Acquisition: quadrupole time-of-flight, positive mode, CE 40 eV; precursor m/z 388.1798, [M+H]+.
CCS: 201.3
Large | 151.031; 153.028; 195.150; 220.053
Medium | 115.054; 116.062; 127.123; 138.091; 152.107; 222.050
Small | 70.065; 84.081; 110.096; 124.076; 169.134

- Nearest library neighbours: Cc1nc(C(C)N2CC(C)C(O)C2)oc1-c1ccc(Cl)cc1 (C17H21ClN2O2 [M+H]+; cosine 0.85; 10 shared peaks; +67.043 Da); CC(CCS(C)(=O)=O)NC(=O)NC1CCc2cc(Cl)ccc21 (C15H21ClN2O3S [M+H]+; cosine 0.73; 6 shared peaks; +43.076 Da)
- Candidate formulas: C11H29N7O4S2 (+0.7 ppm), C21H26ClN3O2 (+3.0 ppm), C24H22FN3O (-5.6 ppm); 81 CHNOPSFCl formulas within 10 ppm
- MolecularFormula: C21H26ClN3O2
- Give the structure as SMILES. N(C(=O)C1CC1)C1CCN(C(C)c2nc(C)c(-c3ccc(Cl)cc3)o2)CC1
